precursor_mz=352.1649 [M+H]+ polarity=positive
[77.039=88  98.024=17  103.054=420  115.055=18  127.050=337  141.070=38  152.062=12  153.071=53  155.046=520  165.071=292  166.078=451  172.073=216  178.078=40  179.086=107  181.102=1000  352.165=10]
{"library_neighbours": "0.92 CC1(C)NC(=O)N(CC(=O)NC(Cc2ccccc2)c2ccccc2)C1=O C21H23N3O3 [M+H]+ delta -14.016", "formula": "C20H21N3O3", "fragments": "181.102 C14H13+; 179.086 C14H11+; 178.078 C14H10+; 172.073 C6H10N3O3+; 155.046 C6H7N2O3+; 127.050 C5H7N2O2+; 103.054 C8H7+; 77.039 C6H5+", "smiles": "O=C(CN1C(=O)CCNC1=O)NC(Cc1ccccc1)c1ccccc1", "name": "2-(2,6-dioxo-1,3-diazinan-1-yl)-N-(1,2-diphenylethyl)acetamide", "instrument": "Bruker timsTOF Pro 2", "collision_energy": "20/40/60 eV combined", "ccs": "182.0"}
